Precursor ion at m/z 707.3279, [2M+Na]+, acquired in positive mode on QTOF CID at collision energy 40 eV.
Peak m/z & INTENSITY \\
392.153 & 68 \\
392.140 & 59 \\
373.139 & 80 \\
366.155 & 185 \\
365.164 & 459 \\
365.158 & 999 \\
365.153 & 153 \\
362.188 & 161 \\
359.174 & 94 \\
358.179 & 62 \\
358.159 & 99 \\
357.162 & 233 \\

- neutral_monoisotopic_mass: 342.1692
- Deduce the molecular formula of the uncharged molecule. C18H22N4O3
- What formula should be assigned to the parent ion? C36H44N8NaO6+
